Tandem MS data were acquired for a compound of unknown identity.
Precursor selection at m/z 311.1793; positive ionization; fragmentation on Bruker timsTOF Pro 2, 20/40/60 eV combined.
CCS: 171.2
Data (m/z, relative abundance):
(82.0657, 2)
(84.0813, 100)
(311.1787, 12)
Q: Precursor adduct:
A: [M+H]+
Q: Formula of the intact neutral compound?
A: C16H26N2O2S
Q: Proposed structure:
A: CCCN(C1CCNCC1)S(=O)(=O)c1ccccc1CC
